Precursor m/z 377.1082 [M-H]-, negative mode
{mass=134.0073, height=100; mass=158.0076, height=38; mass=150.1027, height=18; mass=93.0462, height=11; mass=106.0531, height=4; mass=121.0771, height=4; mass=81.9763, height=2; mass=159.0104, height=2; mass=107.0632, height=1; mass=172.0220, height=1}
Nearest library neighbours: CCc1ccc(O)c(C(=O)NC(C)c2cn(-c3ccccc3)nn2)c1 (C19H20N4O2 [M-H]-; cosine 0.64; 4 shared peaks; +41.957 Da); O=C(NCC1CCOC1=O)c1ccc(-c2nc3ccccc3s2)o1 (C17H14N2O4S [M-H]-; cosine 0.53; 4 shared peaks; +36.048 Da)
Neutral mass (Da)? 378.1150
Which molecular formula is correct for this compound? C20H18N4O2S
Proposed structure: O=C(c1ccc(-c2nc3ccccc3s2)o1)N1CCC(c2c[nH]cn2)CC1
MS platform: Bruker timsTOF Pro 2
Collision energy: 60 eV
Collision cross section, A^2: 202.9
